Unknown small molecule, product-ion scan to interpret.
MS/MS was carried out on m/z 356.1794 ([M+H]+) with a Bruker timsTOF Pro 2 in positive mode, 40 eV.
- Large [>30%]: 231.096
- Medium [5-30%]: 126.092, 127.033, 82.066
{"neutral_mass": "355.1718", "precursor_ion": "C20H26N3OS+", "fragments": "231.096 C13H15N2S+; 127.033 C5H7N2S+; 126.092 C7H12NO+", "formula": "C20H25N3OS", "rdbe": "10", "groups": "amide, secondary amine, benzene ring, pyrrolidine, thiazole", "smiles": "O=C(CCC1CCNC1)Nc1nc2c(s1)CC(c1ccccc1)CC2"}
